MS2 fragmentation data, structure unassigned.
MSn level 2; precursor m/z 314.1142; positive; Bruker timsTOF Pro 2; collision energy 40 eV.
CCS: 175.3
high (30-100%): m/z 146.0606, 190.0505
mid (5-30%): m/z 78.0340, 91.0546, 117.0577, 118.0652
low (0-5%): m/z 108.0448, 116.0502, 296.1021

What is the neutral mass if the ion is [M+H]+? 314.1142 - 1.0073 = 313.1069 Da.
Against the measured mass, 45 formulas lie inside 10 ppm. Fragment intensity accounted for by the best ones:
C9H15N9O2S -0.1 ppm, 100%
C13H16FN3O5 -1.5 ppm, 100%
C16H15N3O4 +2.1 ppm, 100%
Tied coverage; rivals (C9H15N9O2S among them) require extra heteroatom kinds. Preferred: C16H15N3O4, +2.1 ppm, RDBE 11.
Main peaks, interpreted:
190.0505 C10H8NO3+, loss of C6H8N2O
146.0606 C9H8NO+, loss of C7H8N2O3
118.0652 C8H8N+, loss of C8H8N2O4
117.0577 C8H7N+, loss of C8H9N2O4
78.0340 C5H4N+, loss of C11H12N2O4
Conclusion: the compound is COc1cccnc1NC(=O)c1ccc(N2CCOC2=O)cc1, formula C16H15N3O4.
